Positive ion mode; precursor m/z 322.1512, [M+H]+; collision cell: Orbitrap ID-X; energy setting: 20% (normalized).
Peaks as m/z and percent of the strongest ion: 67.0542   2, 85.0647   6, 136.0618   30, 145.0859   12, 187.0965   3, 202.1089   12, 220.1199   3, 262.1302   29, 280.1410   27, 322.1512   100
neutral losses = C2H2O (ketene) to 280.1410, C2H4O2 (acetic acid) to 262.1302
formula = C14H19N5O4
smiles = O=C(C)OCC(CCn1cnc2cnc(N)nc21)COC(C)=O
name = famciclovir
